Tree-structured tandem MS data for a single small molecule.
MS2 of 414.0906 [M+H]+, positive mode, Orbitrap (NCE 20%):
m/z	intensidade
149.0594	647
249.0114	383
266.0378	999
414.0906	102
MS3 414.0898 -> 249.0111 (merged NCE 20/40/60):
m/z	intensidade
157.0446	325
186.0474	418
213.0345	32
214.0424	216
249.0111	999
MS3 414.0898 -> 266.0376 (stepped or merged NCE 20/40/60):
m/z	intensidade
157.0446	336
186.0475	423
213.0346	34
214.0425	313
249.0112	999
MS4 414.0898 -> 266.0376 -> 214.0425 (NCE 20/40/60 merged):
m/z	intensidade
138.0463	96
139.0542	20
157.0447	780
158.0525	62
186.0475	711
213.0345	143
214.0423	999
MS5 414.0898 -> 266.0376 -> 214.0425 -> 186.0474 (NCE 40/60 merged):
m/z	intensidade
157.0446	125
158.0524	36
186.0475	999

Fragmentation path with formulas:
C22H18ClFNO4+ -(C9H11NO2)-> C13H7ClFO2+
C22H18ClFNO4+ -(C9H8O2)-> C13H10ClFNO2+
{"formula": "C22H17ClFNO4", "smiles": "CC(NC(=O)c1cc(Cl)ccc1Oc1ccc(F)cc1)c1ccc(C(=O)O)cc1"}
